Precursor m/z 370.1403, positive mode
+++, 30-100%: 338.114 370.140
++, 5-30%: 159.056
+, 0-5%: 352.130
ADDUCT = [M+H]+
NEUTRAL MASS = 369.1325
FORMULA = C19H19N3O5
FRAGMENTS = 338.114 C18H16N3O4+; 159.056 C9H7N2O+
SMILES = COC(=O)c1cc(OC)c(OC)cc1NC(=O)c1cn2c(C)cccc2n1
NAME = methyl 4,5-dimethoxy-2-{5-methylimidazo[1,2-a]pyridine-2-amido}benzoate
INSTRUMENT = Bruker timsTOF Pro 2
COLLISION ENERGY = 20 eV
CCS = 191.5
